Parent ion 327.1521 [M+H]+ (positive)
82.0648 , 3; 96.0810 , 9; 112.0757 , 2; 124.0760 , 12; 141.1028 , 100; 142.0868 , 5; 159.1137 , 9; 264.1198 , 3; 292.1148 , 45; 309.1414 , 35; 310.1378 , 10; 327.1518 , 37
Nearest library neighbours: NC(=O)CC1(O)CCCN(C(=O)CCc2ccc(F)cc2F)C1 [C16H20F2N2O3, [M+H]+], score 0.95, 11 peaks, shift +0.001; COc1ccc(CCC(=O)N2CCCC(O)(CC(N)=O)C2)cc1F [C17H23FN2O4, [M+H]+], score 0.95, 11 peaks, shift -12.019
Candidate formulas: C16H20F2N2O3 (+1.9 ppm), C12H19FN8S (+3.3 ppm), C11H21ClF2N6O (+4.5 ppm), C24H19F (-6.9 ppm), C18H27ClOS (-7.0 ppm); 42 CHNOPSFCl formulas within 10 ppm
Determine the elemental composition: C16H20F2N2O3
What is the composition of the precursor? C16H21F2N2O3+
IHD? 7
Canonical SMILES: NC(=O)CC1(O)CCCN(C(=O)CCc2cccc(F)c2F)C1
Instrument: Bruker timsTOF Pro 2
Collision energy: 20 eV
Collision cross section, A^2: 164.2
